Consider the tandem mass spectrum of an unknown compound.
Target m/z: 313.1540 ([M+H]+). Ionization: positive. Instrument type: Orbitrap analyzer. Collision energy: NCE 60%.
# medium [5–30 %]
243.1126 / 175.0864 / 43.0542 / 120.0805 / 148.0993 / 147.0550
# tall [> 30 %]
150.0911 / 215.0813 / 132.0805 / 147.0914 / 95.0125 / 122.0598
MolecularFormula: C18H20N2O3
Structure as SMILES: CC(C)C(=O)N1CCCc2ccc(NC(=O)c3ccco3)cc21
